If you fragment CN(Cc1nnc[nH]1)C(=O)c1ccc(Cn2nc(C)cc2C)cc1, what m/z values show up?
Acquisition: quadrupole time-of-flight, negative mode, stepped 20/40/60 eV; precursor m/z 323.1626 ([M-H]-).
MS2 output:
[242.1304, 100%]; [323.1628, 97%]; [95.0618, 62%]; [185.1084, 49%]; [170.0846, 10%]
